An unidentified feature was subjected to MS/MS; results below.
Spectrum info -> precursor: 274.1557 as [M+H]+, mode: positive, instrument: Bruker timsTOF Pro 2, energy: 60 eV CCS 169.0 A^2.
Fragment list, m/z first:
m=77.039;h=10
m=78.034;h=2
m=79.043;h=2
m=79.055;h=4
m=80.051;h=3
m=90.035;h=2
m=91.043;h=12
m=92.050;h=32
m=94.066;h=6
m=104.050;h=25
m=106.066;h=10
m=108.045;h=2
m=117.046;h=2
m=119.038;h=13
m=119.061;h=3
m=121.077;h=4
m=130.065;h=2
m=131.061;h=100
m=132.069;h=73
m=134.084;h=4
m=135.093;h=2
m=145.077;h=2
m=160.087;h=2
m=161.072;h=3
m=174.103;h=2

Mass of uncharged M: 273.1477. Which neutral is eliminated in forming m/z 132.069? C7H12NO2. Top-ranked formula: C15H19N3O2. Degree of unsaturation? 8. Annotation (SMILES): Cc1ncc2ccc(C(=O)N(C)CC(O)C3CC3)cn12. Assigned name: N-(2-cyclopropyl-2-hydroxyethyl)-N,3-dimethylimidazo[1,5-a]pyridine-6-carboxamide.
